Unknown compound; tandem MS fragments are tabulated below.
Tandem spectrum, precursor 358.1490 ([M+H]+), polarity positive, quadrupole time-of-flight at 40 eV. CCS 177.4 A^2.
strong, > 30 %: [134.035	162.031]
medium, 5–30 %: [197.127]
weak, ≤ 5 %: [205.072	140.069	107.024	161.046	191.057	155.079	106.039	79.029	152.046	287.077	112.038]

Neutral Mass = 357.1413
Precursor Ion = C15H19F3N5O2+
Fragments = 197.127 C8H16F3N2+; 162.031 C7H4N3O2+; 134.035 C6H4N3O+
Formula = C15H18F3N5O2
Rdbe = 8
Groups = amide, tertiary amine, pyridine, imidazole, trifluoromethyl
Name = 5-[6-methyl-4-(2,2,2-trifluoroethyl)-1,4-diazepane-1-carbonyl]-1H,2H,3H-imidazo[4,5-b]pyridin-2-one
Smiles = CC1CN(CC(F)(F)F)CCN(C(=O)c2ccc3[nH]c(=O)[nH]c3n2)C1
